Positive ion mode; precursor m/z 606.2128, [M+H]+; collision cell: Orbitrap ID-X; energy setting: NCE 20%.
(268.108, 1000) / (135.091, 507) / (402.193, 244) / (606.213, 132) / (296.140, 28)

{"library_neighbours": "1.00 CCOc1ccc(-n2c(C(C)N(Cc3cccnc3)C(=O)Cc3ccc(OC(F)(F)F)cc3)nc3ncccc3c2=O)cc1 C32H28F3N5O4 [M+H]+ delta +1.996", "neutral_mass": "605.2050", "formula": "C32H27F4N5O3", "smiles": "CCOc1ccc(-n2c(C(C)N(Cc3cccnc3)C(=O)Cc3ccc(F)c(C(F)(F)F)c3)nc3ncccc3c2=O)cc1"}
